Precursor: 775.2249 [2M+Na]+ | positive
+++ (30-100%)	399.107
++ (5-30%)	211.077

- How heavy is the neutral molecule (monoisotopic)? 376.1172
- Chemical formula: C20H16N4O4
- Canonical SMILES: Cc1cc(Oc2ccccc2)ccc1-c1nc(-c2cn(C)c(=O)[nH]c2=O)no1
- MS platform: Bruker timsTOF Pro 2
- Energy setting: 60 eV
- CCS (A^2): 283.1
